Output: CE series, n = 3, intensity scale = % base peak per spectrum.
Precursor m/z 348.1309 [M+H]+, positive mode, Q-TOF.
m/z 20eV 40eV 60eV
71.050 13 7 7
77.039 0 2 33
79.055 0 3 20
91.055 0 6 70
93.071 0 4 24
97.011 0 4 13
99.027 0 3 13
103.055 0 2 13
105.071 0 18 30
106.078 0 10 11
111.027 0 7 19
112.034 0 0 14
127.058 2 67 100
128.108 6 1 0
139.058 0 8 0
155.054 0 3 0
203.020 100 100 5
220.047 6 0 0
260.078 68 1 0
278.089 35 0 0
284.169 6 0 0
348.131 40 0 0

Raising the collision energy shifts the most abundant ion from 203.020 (C8H11O2S2+) to 127.058 (C7H11S+).
- What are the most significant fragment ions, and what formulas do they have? 278.089 C11H20NO3S2+; 260.078 C11H18NO2S2+; 203.020 C8H11O2S2+; 127.058 C7H11S+; 93.071 C7H9+; 79.055 C6H7+; 71.050 C4H7O+
- Formula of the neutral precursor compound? C15H25NO4S2
- Putative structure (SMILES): c1cc(C(C)(C)C)sc1S(=O)(=O)NC(C)COC1CCOC1
